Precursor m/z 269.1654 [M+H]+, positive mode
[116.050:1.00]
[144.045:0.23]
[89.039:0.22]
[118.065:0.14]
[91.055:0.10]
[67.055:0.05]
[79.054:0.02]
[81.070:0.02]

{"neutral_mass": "268.1576", "formula": "C17H20N2O", "smiles": "O=C(NC1CC12CCCCC2)c1ccc2cc[nH]c2c1", "instrument": "Bruker timsTOF Pro 2", "collision_energy": "60 eV", "ccs": "165.4"}
